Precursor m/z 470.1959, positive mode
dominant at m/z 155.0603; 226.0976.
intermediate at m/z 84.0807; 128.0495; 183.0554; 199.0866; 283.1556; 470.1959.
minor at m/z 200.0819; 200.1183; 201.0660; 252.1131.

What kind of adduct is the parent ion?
[M+H]+
Molecule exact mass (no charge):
469.1881
So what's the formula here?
C24H28ClN5O3
Q: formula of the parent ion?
C24H29ClN5O3+
Determine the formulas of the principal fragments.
226.0976 C13H12N3O+; 155.0603 C10H7N2+; 84.0807 C5H10N+
Assign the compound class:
Piperazines
Can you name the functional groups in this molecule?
methoxy, tertiary amine, urea, benzene ring, pyridine, piperazine, aryl chloride
What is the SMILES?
COc1cc(OC)c(NC(=O)Nc2ccc3nc(N4CCN(C)CC4)cc(C)c3c2)cc1Cl
Instrument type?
Orbitrap ID-X, MSn scans merged into one pseudo-MS2
CE:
stepped or merged NCE 20/40/45/60
